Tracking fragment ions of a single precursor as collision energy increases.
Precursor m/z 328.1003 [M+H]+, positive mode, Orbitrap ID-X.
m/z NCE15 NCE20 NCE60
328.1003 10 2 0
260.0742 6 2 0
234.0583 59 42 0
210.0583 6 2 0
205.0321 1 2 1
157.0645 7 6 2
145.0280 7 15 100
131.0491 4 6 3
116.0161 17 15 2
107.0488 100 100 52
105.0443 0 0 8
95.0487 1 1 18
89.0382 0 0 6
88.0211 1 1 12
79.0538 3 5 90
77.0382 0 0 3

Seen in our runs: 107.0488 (C7H7O+) tops the low-energy scan, 145.0280 (C9H5O2+) tops the high-energy scan.
Q: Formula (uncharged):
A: C18H17NO3S
Q: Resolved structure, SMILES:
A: O=C(c1cc2ccccc2o1)N1CCSC(c2ccco2)CC1
